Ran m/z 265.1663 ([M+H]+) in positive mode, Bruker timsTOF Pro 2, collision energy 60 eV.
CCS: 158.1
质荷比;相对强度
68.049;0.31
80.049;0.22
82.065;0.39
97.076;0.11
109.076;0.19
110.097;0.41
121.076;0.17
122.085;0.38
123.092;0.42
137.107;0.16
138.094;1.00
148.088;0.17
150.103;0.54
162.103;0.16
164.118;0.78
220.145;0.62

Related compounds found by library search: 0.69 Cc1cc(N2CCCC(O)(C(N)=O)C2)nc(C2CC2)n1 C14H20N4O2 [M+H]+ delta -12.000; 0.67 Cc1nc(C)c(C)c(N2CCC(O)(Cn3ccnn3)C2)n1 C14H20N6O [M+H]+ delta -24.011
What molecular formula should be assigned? C13H20N4O2
Top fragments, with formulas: 220.145 C12H18N3O+; 164.118 C9H14N3+; 150.103 C8H12N3+; 123.092 C7H11N2+; 82.065 C5H8N+
How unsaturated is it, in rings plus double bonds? 6
Give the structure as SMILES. Cc1nc(C)c(C)c(N2CCCC(O)(C(N)=O)C2)n1
